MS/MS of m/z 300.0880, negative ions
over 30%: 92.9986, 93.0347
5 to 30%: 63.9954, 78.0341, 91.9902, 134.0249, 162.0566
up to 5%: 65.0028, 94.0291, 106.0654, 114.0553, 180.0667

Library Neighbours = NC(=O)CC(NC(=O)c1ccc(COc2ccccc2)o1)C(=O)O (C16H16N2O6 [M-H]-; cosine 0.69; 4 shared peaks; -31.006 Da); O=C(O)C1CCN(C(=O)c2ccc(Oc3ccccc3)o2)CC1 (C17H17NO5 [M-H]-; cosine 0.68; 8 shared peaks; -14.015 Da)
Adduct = [M-H]-
Neutral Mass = 301.0950
Candidate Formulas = C16H15NO5 (+0.8 ppm), C8H19N3O7S (+3.0 ppm), C14H14F3NO3 (+9.0 ppm), C15H16N3O2P (-9.1 ppm), C16H16ClN3O (-9.7 ppm); 40 CHNOPSFCl formulas within 10 ppm
Formula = C16H15NO5
Precursor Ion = C16H14NO5-
Smiles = O=C(O)C1CCCN1C(=O)c1ccc(Oc2ccccc2)o1
Name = 1-(5-phenoxyfuran-2-carbonyl)pyrrolidine-2-carboxylic acid
Instrument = Bruker timsTOF Pro 2
Collision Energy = 60 eV
Ccs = 168.5
